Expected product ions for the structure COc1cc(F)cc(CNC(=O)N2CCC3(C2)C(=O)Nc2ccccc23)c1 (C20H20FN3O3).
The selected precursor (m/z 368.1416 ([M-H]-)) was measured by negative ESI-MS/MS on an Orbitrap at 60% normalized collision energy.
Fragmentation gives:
[131.038, 2] (C8H5NO-)
[132.046, 7] (C8H6NO-)
[144.046, 53] (C9H6NO-)
[172.064, 6] (C10H8N2O-)
[187.088, 100] (C11H11N2O-)
